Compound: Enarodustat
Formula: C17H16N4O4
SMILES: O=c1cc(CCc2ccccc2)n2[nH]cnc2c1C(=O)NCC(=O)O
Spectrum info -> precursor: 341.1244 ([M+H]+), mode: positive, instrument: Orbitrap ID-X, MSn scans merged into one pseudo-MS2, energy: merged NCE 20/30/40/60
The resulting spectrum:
341.1239 33 C17H17N4O4+
295.1188 19 C16H15N4O2+
284.1027 62
266.0921 7 C15H12N3O2+
240.1130 5 C14H14N3O+
238.0972 8 C14H12N3O+
222.1025 11 C14H12N3+
193.0481 9
149.0583 4 C7H7N3O+
147.0426 4 C7H5N3O+
131.0478 6 C7H5N3+
119.0477 11 C6H5N3+
110.0348 3
91.0541 100 C7H7+
76.0307 3 C6H4+
65.0385 15
